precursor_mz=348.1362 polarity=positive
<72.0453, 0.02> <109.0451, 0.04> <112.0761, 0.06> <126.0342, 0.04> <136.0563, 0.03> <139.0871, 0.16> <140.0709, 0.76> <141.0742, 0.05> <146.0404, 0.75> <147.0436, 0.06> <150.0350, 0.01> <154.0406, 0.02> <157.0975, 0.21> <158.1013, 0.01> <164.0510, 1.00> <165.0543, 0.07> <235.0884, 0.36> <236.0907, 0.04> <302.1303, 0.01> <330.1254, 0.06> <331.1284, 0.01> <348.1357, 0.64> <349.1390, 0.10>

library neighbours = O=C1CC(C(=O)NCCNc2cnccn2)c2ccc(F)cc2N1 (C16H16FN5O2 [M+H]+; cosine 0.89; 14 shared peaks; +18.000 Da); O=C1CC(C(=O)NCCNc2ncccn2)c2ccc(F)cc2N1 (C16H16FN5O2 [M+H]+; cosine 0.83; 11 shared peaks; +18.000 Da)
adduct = [M+H]+
neutral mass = 347.1281
candidate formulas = C10H15F6N7 (-1.1 ppm), C17H18FN3O4 (+2.3 ppm), C9H23ClFN7O2S (-5.0 ppm), C14H22FN3O4S (-7.4 ppm), C15H17F4N3O2 (+9.3 ppm); 73 CHNOPSFCl formulas within 10 ppm
formula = C17H18FN3O4
precursor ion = C17H19FN3O4+
fragments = 235.0884 C12H12FN2O2+; 164.0510 C9H7FNO+; 157.0975 C7H13N2O2+; 146.0404 C9H5FN+; 140.0709 C7H10NO2+
smiles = O=C1CC(C(=O)NCCN2C(=O)CCCC2=O)c2ccc(F)cc2N1
instrument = Bruker timsTOF Pro 2
collision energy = stepped 20/40/60 eV
ccs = 175.0
